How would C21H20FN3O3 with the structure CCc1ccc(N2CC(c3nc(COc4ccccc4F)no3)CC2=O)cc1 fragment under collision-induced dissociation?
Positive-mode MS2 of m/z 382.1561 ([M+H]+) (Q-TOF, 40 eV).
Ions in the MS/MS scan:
dominant [30-100%]: [134.097 [C9H12N+] / 186.092 [C12H12NO+] / 188.108]
intermediate [5-30%]: [97.045 [C6H6F+] / 125.040 [C7H6FO+] / 132.081 [C9H10N+] / 160.076 [C10H10NO+] / 167.062 [C8H8FN2O+]]
